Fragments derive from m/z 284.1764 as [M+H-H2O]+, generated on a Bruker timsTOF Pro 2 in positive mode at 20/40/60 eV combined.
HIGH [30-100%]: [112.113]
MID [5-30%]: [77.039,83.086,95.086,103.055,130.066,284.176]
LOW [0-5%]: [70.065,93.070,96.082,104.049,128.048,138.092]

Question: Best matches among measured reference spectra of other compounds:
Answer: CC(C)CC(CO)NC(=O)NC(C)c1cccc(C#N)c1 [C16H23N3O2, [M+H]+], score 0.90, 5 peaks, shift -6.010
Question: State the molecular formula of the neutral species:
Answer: C17H23N3O2
Question: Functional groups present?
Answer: alcohol; nitrile; urea; benzene ring
Question: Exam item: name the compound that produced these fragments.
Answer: N-[1-(3-cyanophenyl)ethyl]-4-hydroxy-4-methylazepane-1-carboxamide
Question: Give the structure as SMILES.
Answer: CC(NC(=O)N1CCCC(C)(O)CC1)c1cccc(C#N)c1
